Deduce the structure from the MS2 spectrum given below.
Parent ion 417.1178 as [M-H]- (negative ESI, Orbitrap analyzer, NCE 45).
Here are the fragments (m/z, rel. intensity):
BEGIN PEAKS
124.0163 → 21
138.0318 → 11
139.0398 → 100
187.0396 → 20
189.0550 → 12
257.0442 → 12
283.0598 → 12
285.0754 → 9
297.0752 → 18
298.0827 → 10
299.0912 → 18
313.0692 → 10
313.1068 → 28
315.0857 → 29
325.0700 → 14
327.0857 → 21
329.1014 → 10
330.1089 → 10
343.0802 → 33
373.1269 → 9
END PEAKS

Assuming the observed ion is [M-H]-, M is 417.1178 + 1.0073 = 418.1251 Da.
Neutral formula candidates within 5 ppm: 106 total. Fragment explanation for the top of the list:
C18H14N10O3 +0.1 ppm, 100%
C22H23FO5S +0.1 ppm, 100%
C20H17F3N4O3 -0.5 ppm, 100%
C21H22O9 -3.1 ppm, 100%
Equal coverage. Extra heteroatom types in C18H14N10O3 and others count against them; C21H22O9 stands (-3.1 ppm, RDBE 11).
Major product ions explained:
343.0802 C18H15O7-, loss of C3H6O2
327.0857 C18H15O6-, loss of C3H6O3
315.0857 C17H15O6-, loss of C4H6O3
313.1068 C18H17O5-, loss of C3H4O4
187.0396 C11H7O3-, loss of C10H14O6
139.0398 C7H7O3-, loss of C14H14O6
124.0163 C6H4O3-, loss of C15H17O6
Substructures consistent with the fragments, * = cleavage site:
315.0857 *Cc1c(C(*)c2cc(OC)c(O)c(OC)c2)cc2c(c1O)OCO2
Candidate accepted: COc1cc(C2c3cc4c(c(O)c3CC(CO)C2C(=O)O)OCO4)cc(OC)c1O, C21H22O9.
Name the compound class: Lignans, neolignans and related compounds > Aryltetralin lignans
